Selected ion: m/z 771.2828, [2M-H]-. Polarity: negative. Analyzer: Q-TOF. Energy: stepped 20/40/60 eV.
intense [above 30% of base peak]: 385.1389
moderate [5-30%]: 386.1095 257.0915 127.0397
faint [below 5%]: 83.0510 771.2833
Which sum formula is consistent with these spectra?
C18H21F3N2O4
Best-matching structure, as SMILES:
C1CN(C(=O)CC(C)CC(=O)O)CCN1C(=O)c1ccc(C(F)(F)F)cc1
